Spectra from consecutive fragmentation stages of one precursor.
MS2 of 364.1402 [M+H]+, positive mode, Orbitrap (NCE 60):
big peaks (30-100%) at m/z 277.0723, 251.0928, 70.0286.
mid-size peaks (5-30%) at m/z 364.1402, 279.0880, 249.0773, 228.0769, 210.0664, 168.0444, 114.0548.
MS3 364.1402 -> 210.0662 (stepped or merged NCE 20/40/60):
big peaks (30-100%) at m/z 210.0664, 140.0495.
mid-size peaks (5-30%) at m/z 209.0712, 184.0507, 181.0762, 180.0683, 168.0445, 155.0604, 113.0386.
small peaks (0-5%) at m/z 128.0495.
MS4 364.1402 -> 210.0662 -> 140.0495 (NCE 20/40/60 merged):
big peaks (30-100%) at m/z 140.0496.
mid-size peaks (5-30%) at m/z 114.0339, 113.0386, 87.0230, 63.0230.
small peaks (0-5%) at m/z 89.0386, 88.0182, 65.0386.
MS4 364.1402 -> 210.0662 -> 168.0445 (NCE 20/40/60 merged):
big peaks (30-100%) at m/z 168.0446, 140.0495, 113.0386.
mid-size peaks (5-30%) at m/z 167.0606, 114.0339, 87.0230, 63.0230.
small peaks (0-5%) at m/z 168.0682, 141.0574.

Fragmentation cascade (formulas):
C19H18N5O3+ -(C7H10N2O2)-> C12H8N3O+ -(CH2N2)-> C11H6NO+
1. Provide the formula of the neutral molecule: C19H17N5O3
2. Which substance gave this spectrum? Serabelisib
3. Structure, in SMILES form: c1c(-c2ccc3ncc(C(=O)N4CCOCC4)n3c2)ccc2oc(N)nc12
